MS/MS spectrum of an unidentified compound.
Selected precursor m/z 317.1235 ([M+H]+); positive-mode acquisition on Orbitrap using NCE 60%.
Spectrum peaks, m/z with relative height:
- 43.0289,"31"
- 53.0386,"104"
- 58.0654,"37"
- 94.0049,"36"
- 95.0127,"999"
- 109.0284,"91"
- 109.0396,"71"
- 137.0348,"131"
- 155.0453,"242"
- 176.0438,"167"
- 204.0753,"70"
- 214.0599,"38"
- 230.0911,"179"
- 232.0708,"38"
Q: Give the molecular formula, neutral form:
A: C15H16N4O4
Q: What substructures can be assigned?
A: amide; piperazine; furan
Q: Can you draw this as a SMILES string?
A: N1(C(=O)c2ccco2)CCN(C(=O)c2ccc(=O)n(C)n2)CC1
